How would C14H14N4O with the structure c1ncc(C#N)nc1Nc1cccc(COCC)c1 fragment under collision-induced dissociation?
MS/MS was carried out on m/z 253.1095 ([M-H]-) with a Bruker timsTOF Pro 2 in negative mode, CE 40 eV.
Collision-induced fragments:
153.0458:5
154.0538:15
155.0612:6
206.0602:24
207.0678:100
208.0755:71
223.0624:7
253.1100:6
CCS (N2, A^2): 160.4
